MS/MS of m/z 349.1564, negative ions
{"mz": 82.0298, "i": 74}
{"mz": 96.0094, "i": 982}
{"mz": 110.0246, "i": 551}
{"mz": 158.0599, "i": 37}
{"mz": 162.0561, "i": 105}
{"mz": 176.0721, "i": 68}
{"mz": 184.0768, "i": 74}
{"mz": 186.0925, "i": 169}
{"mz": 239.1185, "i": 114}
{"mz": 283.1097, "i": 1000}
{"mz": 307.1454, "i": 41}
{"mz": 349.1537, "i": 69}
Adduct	[M-H]-
Candidate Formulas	C12H24FN6O3P (+1.5 ppm), C21H22N2O3 (+1.8 ppm), C10H25ClF2N6O3 (-2.3 ppm), C12H27N6O2PS (-4.9 ppm), C10H24F2N4O7 (+6.8 ppm); 57 CHNOPSFCl formulas within 10 ppm
Formula	C21H22N2O3
Fragments	283.1097 C16H15N2O3-; 110.0246 C5H4NO2-; 96.0094 C4H2NO2-
Rdbe	12
Smiles	O=C(CN1C(=O)C2C3C=CC(C3)C2C1=O)Nc1cccc2c1CCCC2
Instrument	Bruker timsTOF Pro 2
Collision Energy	40 eV
Ccs	189.8
